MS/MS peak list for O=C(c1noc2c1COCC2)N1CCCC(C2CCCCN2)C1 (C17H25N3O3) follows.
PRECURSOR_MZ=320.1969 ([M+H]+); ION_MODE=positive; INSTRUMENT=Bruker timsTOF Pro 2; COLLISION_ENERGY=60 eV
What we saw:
67.055 (16), 70.065 (23), 77.039 (41), 79.054 (40), 80.013 (14), 81.070 (33), 82.065 (17), 84.081 (100), 91.055 (41), 93.070 (21), 96.009 (20), 96.082 (44), 98.024 (40), 110.097 (27), 122.097 (16), 124.040 (32), 124.113 (17), 126.055 (21), 152.035 (45), 195.149 (21)
